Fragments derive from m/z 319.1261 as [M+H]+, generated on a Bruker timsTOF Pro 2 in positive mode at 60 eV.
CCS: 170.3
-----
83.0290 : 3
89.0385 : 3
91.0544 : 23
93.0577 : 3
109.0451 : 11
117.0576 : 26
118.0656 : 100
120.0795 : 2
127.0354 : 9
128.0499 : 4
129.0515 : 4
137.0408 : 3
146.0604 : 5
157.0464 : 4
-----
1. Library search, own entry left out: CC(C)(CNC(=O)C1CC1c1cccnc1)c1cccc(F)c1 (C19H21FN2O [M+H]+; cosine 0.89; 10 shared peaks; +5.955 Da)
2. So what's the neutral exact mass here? 318.1180
3. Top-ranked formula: C17H16F2N2O2
4. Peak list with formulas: 146.0604 C9H8NO+, 129.0515 C7H7F2+, 128.0499 C9H6N+, 127.0354 C7H5F2+, 118.0656 C8H8N+, 117.0576 C8H7N+, 109.0451 C7H6F+, 91.0544 C7H7+
5. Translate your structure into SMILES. O=C(NCCc1c(F)cc(O)cc1F)C1CC1c1cccnc1
6. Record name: rac-(1R,2R)-N-[2-(2,6-difluoro-4-hydroxyphenyl)ethyl]-2-(pyridin-3-yl)cyclopropane-1-carboxamide
